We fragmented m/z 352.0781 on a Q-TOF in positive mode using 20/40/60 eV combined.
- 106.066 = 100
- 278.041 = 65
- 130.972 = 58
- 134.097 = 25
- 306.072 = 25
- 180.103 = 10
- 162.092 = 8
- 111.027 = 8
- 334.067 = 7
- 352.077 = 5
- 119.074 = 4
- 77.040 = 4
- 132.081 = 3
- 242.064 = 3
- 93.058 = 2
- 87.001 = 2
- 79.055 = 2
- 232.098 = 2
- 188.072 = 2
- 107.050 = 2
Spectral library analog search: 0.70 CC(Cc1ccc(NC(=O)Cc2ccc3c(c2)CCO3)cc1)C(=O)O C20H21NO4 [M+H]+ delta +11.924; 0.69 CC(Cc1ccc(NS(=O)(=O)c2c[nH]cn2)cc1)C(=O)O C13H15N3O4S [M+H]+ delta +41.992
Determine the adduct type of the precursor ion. [M+H]+
Which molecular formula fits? C17H18ClNO3S
Any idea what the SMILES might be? CC(Cc1ccc(NC(=O)CCc2ccc(Cl)s2)cc1)C(=O)O
Annotated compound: 3-{4-[3-(5-chlorothiophen-2-yl)propanamido]phenyl}-2-methylpropanoic acid
